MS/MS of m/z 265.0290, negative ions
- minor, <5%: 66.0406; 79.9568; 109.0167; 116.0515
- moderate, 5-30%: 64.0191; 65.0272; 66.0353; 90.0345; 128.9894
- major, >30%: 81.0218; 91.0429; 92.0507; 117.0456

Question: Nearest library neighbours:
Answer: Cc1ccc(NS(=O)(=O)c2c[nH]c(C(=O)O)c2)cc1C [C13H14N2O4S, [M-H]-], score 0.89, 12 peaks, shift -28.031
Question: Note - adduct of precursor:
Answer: [M-H]-
Question: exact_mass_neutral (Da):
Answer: 266.0361
Question: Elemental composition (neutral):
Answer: C11H10N2O4S
Question: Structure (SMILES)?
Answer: O=C(O)c1cc(S(=O)(=O)Nc2ccccc2)c[nH]1
Question: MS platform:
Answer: Bruker timsTOF Pro 2
Question: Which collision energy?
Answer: 60 eV
Question: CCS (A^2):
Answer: 152.2
